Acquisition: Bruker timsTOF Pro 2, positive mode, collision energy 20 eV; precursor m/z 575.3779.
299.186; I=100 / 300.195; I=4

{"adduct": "[2M+Na]+", "formula": "C15H24N4O"}
